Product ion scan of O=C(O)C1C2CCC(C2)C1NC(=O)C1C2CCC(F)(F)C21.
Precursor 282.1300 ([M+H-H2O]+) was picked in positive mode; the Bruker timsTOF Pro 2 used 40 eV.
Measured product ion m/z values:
# high
145.046 121.065 97.045 93.034
# mid
138.092 125.040 117.051 110.096 93.070 91.054 77.039 72.045 65.039
# low
105.034
